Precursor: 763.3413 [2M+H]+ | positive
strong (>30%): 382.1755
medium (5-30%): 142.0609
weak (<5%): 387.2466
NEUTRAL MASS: 381.1664
FORMULA: C19H22F3N3O2
GROUPS: amide; benzene ring; pyrazole; trifluoromethyl
SMILES: n1c(C(=O)NC(c2cccc(C(F)(F)F)c2)C2CCCCC2)cc(O)n1C
INSTRUMENT: Bruker timsTOF Pro 2
COLLISION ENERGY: 20 eV
CCS: 278.1
